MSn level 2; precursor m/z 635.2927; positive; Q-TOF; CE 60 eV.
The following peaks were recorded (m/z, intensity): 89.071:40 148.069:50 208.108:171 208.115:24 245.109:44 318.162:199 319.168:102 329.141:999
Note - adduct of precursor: [2M+Na]+
Monoisotopic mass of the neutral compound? 306.1514
Molecular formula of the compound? C15H22N4OS
Major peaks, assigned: 329.141 C15H22N4NaOS+
Connectivity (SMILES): CCC(CC)n1nc(C(=O)N(C)Cc2cscn2)cc1C
Which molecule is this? N,5-dimethyl-1-(pentan-3-yl)-N-[(1,3-thiazol-4-yl)methyl]-1H-pyrazole-3-carboxamide
